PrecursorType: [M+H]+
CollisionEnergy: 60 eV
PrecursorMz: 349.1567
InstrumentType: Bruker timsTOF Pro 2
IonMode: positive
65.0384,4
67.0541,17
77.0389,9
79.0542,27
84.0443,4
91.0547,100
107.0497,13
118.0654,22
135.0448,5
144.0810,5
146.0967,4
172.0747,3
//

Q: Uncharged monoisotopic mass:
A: 348.1485
Q: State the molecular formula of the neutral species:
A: C18H21FN2O4
Q: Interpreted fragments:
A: 118.0654 C8H8N+; 107.0497 C7H7O+; 91.0547 C7H7+; 79.0542 C6H7+; 67.0541 C5H7+
Q: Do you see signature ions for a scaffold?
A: 91.0547 = benzyl/tropylium, 77.0389 = phenyl
Q: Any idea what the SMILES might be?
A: O=C(O)C(c1ccccc1)N1CCC(NC(=O)C2(CF)CCC2)C1=O
